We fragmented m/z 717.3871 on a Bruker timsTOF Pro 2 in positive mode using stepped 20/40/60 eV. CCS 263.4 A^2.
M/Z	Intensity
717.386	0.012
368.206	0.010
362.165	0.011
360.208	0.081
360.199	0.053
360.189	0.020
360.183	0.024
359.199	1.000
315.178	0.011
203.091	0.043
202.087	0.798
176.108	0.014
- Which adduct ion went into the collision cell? [2M+H]+
- State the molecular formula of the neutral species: C20H26N2O4
- Structure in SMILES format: O=C(O)CCC1CCCN(C(=O)c2ccc(N3CCCCC3=O)cc2)C1
